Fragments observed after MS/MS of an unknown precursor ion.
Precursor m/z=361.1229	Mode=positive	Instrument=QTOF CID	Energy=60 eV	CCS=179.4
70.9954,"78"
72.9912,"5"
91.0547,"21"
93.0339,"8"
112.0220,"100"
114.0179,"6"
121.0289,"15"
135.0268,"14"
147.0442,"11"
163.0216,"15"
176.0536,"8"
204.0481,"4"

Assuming [M+H]+, what neutral mass results? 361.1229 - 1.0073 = 360.1156 Da.
Only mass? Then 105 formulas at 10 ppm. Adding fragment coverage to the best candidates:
C15H21FN2O5S +0.3 ppm, 96%
C11H20N8O2S2 +1.6 ppm, 98%
C18H20N2O4S +3.5 ppm, 96%
Product-ion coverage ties C18H20N2O4S with C11H20N8O2S2; formula assigned as C18H20N2O4S (+3.5 ppm, RDBE 10).
Product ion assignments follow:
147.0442 C9H7O2+, loss of C9H14N2O2S
121.0289 C7H5O2+, loss of C11H16N2O2S
112.0220 C5H6NS+, loss of C13H15NO4
93.0339 C6H5O+, loss of C12H16N2O3S
91.0547 C7H7+, loss of C11H14N2O4S
Parts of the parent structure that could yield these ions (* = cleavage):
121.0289 *Oc1cccc(C(*)=O)c1
112.0220 *Cc1csc(C)n1
93.0339 *Oc1cccc(*)c1
Note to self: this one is Cc1nc(COc2cccc(C(=O)N3CCCC(C(=O)O)C3)c2)cs1, C18H20N2O4S.
